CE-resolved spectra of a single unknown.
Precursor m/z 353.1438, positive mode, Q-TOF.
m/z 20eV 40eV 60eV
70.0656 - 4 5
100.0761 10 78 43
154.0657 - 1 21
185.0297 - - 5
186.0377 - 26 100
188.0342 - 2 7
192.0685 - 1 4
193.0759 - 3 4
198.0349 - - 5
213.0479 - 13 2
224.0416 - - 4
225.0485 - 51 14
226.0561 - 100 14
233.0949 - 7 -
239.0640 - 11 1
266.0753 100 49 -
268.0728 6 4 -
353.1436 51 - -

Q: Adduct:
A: [M+H]+
Q: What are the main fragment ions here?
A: 266.0753 C15H12N3S+, 239.0640 C14H11N2S+, 226.0561 C13H10N2S+, 225.0485 C13H9N2S+, 213.0479 C12H9N2S+, 154.0657 C11H8N+, 100.0761 C5H10NO+
Q: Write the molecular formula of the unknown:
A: C19H20N4OS
Q: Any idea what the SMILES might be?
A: N#CCCn1cc(-c2csc(CN3CCOCC3)n2)c2ccccc21
